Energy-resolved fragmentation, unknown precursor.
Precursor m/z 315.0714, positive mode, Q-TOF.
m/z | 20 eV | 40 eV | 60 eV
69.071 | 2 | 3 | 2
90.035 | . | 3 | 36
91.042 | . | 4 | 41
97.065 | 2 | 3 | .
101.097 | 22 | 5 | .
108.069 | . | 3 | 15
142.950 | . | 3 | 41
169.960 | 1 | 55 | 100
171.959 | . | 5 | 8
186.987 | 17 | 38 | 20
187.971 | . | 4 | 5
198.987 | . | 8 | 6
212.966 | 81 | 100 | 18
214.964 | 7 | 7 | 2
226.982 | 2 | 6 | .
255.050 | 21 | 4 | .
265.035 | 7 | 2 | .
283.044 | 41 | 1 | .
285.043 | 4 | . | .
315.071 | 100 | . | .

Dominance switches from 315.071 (C13H20BrN2O2+) to 169.960 (C6H5BrN+) across the collision energy range.
1. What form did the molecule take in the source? [M+H]+
2. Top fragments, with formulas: 283.044 C12H16BrN2O+, 255.050 C11H16BrN2+, 212.966 C7H6BrN2O+, 186.987 C6H8BrN2+, 169.960 C6H5BrN+, 108.069 C6H8N2+, 101.097 C6H13O+, 91.042 C6H5N+
3. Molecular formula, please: C13H19BrN2O2
4. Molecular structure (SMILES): CCC(C)C(OC)C(=O)Nc1cc(C)c(Br)cn1
5. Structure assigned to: N-(5-bromo-4-methylpyridin-2-yl)-2-methoxy-3-methylpentanamide
